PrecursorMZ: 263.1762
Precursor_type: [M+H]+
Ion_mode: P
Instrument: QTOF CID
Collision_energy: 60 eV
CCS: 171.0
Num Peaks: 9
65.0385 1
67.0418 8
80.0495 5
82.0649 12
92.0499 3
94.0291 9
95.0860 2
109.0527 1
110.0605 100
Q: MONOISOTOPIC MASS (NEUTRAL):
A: 262.1681
Q: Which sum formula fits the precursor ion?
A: C15H23N2O2+
Q: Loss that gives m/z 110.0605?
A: C9H15NO
Q: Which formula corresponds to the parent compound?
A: C15H22N2O2
Q: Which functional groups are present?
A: amide; pyridine
Q: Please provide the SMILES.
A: c1cc(OCC(=O)NC2CCC(C)CC2)cnc1C
